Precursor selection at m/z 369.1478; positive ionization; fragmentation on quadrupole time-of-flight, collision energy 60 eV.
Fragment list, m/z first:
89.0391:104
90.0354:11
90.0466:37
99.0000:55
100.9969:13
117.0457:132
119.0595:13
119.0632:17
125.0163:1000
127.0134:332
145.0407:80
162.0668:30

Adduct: [M+H]+
Neutral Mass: 368.1404
Precursor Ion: C20H22ClN4O+
Fragments: 125.0163 C7H6Cl+; 90.0466 C7H6+; 89.0391 C7H5+
Diagnostic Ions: 125.0163 = chlorobenzyl
Formula: C20H21ClN4O
Rdbe: 12
Groups: amide; tertiary amine; benzene ring; pyridine; piperidine; imidazole; aryl chloride
Smiles: O=C(NC1CCN(Cc2ccc(Cl)cc2)CC1)c1ccc2nccn2c1
Name: N-{1-[(4-chlorophenyl)methyl]piperidin-4-yl}imidazo[1,2-a]pyridine-6-carboxamide
